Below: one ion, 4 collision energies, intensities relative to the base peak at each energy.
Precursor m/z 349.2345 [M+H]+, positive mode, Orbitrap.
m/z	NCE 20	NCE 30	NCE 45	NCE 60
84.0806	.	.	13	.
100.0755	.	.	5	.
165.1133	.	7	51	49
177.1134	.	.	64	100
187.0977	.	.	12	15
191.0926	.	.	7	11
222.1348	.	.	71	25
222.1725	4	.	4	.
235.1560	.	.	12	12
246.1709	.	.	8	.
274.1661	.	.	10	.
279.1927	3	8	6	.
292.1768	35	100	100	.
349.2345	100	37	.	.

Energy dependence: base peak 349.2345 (C17H29N6O2+) at low CE -> 177.1134 (C9H13N4+) at high CE.
Top-ranked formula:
C17H28N6O2
Deduced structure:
CCCC(=O)NCC(=O)Nc1c(C)nc(N2CCN(C)CC2)nc1C
